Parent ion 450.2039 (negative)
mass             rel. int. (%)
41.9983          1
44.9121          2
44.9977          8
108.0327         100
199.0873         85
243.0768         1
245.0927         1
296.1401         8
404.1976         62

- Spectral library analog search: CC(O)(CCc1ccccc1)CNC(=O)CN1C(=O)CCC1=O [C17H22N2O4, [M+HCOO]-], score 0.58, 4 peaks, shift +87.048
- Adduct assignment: [M+HCOO]-
- What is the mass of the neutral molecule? 405.2052
- What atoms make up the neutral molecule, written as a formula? C24H27N3O3
- Precursor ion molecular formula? C25H28N3O5-
- Structure, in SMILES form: CC(C)(COCc1ccccc1)NC(=O)Nc1ccc(=O)n(Cc2ccccc2)c1
- MS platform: Orbitrap ID-X, MSn scans merged into one pseudo-MS2
- Energy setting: stepped or merged NCE 15/20/40/60
